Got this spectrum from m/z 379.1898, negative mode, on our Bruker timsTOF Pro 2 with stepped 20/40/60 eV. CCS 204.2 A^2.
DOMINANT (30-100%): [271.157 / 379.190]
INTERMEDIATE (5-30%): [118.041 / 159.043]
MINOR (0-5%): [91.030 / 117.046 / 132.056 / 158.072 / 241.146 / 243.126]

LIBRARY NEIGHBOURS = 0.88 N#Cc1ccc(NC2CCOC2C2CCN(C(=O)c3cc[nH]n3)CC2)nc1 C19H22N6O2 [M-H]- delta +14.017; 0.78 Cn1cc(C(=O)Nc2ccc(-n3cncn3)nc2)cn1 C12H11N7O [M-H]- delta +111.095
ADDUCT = [M-H]-
CANDIDATE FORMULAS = C18H37O2PS2 (-0.5 ppm), C17H33FN2O2S2 (+0.9 ppm), C20H24N6O2 (+2.6 ppm), C17H28ClF3N4 (+4.3 ppm), C15H30FN4O4P (-4.7 ppm); 63 CHNOPSFCl formulas within 10 ppm
FORMULA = C20H24N6O2
FRAGMENTS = 271.157 C15H19N4O-; 243.126 C13H15N4O-; 118.041 C6H4N3-
RDBE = 12
GROUPS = amide, nitrile, pyridine, piperidine, imidazole
SMILES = Cc1nc(C(=O)N2CCC(C3OCCC3Nc3ccc(C#N)cn3)CC2)c[nH]1
